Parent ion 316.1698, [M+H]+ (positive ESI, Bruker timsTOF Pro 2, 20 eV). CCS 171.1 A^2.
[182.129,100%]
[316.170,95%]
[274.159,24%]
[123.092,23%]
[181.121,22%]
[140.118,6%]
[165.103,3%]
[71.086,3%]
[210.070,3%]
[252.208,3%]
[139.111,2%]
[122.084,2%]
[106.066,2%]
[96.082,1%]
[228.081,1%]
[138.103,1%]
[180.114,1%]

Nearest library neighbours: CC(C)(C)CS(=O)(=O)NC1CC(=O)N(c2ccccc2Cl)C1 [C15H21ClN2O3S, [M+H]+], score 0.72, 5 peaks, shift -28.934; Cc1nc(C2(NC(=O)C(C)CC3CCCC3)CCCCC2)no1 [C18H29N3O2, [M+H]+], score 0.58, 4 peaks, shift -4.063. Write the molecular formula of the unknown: C14H25N3O3S. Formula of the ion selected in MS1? C14H26N3O3S+. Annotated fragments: 274.159 C12H24N3O2S+; 182.129 C9H16N3O+; 165.103 C9H13N2O+; 140.118 C7H14N3+; 123.092 C7H11N2+. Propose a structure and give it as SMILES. CCC(C)CS(=O)(=O)N1CCCC(Cc2noc(C)n2)C1.
